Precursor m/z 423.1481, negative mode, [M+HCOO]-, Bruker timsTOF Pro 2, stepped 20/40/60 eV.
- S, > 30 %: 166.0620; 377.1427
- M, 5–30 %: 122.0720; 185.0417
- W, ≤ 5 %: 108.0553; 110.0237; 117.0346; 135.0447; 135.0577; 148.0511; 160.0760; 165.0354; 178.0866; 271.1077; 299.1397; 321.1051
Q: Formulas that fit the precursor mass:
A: C18H20F2N4O3 (-1.2 ppm), C16H28ClN2O4P (+6.3 ppm), C14H24FN4O5P (+8.1 ppm), C17H15FN10 (+8.9 ppm); 111 CHNOPSFCl formulas within 10 ppm
Q: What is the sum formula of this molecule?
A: C18H20F2N4O3
Q: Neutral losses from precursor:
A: CH2O2 (formic acid from the adduct) to 377.1427
Q: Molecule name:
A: 2-(4-cyclopropyl-1H-1,2,3-triazol-1-yl)-1-{2-[3-(difluoromethoxy)phenyl]morpholin-4-yl}ethan-1-one
Q: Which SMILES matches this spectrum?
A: O=C(Cn1cc(C2CC2)nn1)N1CCOC(c2cccc(OC(F)F)c2)C1
